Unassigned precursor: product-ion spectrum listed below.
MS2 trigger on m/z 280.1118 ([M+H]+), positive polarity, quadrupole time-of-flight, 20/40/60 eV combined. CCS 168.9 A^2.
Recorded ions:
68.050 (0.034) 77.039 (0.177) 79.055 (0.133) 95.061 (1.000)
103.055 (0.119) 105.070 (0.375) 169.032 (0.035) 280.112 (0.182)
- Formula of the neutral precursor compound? C13H17N3O2S
- Proposed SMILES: CCc1ccccc1S(=O)(=O)NCCc1cn[nH]c1
